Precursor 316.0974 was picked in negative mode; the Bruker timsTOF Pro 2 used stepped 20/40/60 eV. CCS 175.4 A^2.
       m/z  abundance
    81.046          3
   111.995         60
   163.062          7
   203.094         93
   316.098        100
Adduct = [M-H]-
Candidate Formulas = C15H16ClN5O (+1.1 ppm), C11H17FN5O3P (-2.0 ppm), C15H15F4NO2 (+2.5 ppm); 56 CHNOPSFCl formulas within 10 ppm
Formula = C15H16ClN5O
Fragments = 203.094 C10H11N4O-, 163.062 C7H7N4O-, 111.995 C5H3ClN-
Name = 3-chloro-N-[(4,5-dicyclopropyl-4H-1,2,4-triazol-3-yl)methyl]pyridine-4-carboxamide
Smiles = O=C(NCc1nnc(C2CC2)n1C1CC1)c1ccncc1Cl
